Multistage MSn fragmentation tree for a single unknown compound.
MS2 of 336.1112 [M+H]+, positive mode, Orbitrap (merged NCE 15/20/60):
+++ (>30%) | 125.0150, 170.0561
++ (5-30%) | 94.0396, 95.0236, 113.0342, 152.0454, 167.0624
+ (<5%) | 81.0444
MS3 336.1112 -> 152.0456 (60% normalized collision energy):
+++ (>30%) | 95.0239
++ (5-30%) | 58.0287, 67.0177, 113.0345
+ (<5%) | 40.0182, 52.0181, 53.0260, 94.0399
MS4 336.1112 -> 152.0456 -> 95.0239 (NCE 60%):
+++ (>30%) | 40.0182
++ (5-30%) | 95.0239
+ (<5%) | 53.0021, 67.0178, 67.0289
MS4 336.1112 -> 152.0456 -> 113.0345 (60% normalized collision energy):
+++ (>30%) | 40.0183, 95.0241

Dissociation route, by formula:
C16H19ClN3O3+ -(C10H13ClO)-> C6H6N3O2+ -(C2H3NO)-> C4H3N2O+
C16H19ClN3O3+ -(C10H13ClO)-> C6H6N3O2+ -(C2HN)-> C4H5N2O2+
- Which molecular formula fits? C16H18ClN3O3
- Propose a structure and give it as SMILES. CC(C)(Cc1ccccc1Cl)NC(=O)Cn1ccc(C(=O)O)n1
